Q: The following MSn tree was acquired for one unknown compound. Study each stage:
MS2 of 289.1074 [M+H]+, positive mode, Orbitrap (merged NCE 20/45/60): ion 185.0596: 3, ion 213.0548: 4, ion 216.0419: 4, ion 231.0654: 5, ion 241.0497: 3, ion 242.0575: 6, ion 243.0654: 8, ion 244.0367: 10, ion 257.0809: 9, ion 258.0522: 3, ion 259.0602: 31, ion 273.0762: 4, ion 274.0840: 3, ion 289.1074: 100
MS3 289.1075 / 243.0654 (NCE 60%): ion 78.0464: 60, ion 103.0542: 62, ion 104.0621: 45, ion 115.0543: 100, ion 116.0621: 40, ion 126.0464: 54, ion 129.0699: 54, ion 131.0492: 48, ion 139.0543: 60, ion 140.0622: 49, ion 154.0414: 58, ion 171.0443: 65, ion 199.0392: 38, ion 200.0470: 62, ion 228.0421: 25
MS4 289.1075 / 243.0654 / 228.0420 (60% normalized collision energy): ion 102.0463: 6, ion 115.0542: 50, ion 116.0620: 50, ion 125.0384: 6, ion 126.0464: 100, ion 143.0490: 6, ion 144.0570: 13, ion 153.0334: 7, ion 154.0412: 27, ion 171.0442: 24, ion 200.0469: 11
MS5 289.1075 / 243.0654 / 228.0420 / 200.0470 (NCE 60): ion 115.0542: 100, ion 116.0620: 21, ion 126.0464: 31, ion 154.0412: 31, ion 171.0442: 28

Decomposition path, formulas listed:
C16H17O5+, minus C2H6O gives C14H11O4+, minus CH3 gives C13H8O4+, minus CO gives C12H8O3+
{"formula": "C16H16O5", "smiles": "COc1c2c(c(OC)c3oc(=O)ccc13)OC(C)(C)C=C2", "name": "Racemosin", "main_family": "Rutaceae"}
